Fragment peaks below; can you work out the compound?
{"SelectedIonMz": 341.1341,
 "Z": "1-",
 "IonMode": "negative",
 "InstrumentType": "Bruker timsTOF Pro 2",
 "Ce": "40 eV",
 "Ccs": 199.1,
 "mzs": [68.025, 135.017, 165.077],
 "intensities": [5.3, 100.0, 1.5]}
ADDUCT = [M-H]-
FORMULA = C14H17F3N6O
SMILES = CC(NC(=O)c1cc(C(F)(F)F)nn1C1CC1)C(C)n1cncn1
